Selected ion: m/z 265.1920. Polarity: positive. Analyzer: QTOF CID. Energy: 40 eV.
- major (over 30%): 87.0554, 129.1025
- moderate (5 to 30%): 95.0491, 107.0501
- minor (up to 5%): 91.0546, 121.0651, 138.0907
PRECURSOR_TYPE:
[M+H]+
Proposed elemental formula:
C15H24N2O2
Q: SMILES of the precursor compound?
CC(C)NC(=O)NCCOc1ccccc1C(C)C
